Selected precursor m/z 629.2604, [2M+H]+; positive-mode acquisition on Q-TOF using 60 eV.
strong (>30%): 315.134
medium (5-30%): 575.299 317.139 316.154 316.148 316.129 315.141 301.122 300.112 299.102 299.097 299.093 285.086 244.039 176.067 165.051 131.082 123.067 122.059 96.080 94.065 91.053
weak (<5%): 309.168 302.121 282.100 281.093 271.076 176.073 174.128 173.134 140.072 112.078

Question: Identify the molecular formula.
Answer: C17H18N2O4
Question: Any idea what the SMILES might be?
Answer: n1c(C=Cc2ccc(OC)c(O)c2)ncc(C(=O)O)c1C(C)C
